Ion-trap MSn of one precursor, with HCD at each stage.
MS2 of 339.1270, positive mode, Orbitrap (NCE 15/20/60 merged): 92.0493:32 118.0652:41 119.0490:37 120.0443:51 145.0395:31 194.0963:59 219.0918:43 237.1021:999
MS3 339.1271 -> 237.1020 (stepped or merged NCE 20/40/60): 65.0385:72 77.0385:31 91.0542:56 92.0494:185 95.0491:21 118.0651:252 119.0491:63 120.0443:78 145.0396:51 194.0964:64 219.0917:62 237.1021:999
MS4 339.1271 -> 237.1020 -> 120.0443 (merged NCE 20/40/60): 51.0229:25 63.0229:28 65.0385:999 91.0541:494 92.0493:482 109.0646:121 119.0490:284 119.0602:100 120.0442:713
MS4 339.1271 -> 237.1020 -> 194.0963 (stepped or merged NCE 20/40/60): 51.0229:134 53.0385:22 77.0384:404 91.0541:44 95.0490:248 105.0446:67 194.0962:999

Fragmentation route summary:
C18H19N4OS+ -(C3H6N2S)-> C15H13N2O+ -(CHNO)-> C14H12N+
Q: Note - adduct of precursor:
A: [M+H]+
Q: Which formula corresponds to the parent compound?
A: C18H18N4OS
Q: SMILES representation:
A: N(CC)C(=S)Nn1c(-c2ccc(C)cc2)nc2ccccc2c1=O
